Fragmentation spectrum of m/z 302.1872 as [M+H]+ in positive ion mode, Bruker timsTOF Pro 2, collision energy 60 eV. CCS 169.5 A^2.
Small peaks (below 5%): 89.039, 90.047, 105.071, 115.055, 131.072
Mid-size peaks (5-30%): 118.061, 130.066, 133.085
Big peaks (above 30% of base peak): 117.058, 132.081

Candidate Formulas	C10H23N9S (+0.7 ppm), C14H24FN3O3 (-0.8 ppm), C17H23N3O2 (+3.0 ppm), C12H23F4N3O (+7.3 ppm), C14H24F5N (-9.9 ppm); 16 CHNOPSFCl formulas within 10 ppm
Formula	C17H23N3O2
Precursor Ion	C17H24N3O2+
Smiles	O=C(NC1CCCc2cccnc21)NC1CC12CCOCC2
